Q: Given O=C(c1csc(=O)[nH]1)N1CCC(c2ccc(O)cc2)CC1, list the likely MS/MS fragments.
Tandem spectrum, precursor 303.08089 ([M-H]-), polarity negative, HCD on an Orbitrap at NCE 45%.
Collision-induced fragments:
303.08022:21[C15H15N2O3S-] 275.08542:5[C14H15N2O2S-] 260.07468:5 220.07958:6 201.10263:5 200.10744:6 176.10739:18[C11H14NO-] 174.09175:10[C11H12NO-] 145.06526:9[C10H9O-] 119.04969:14[C8H7O-] 100.02209:7 99.98579:2[C3H2NOS-] 90.00135:4 84.97481:3[C3HOS-] 81.99287:3 74.00651:3[C2H4NS-] 70.98298:100[C2HNS-] 57.97517:5 41.99806:40[CNO-]
